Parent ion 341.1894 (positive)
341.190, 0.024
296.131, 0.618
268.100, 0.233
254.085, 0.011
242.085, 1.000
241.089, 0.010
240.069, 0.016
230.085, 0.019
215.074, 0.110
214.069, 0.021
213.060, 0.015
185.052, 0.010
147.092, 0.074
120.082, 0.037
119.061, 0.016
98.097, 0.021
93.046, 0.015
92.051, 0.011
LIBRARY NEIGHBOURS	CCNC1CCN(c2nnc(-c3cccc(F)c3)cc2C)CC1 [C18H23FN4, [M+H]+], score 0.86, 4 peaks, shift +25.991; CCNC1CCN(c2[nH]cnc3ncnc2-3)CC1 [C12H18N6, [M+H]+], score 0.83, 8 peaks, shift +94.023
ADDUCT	[M+H]+
CANDIDATE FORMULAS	C17H28N2O3S (+0.2 ppm), C18H21FN6 (+2.8 ppm), C13H30ClN4O2P (+7.7 ppm); 40 CHNOPSFCl formulas within 10 ppm
FORMULA	C18H21FN6
PRECURSOR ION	C18H22FN6+
SMILES	CN(C)C1CCCN(c2ccc3nnc(-c4ccccc4F)n3n2)C1
INSTRUMENT	Bruker timsTOF Pro 2
COLLISION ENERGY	40 eV
CCS	175.5
